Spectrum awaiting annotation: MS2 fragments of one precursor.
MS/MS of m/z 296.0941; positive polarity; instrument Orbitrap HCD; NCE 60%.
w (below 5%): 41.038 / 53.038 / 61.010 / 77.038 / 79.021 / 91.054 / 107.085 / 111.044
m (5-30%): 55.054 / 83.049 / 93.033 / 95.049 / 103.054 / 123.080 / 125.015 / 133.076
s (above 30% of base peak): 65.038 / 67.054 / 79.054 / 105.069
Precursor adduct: [M+H]+
Top-ranked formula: C14H17NO4S
Give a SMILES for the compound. Cc1ccc(S(=O)(=O)NC2C=CC(C(=O)O)C2)cc1C
Common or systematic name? 4-(3,4-dimethylbenzenesulfonamido)cyclopent-2-ene-1-carboxylic acid
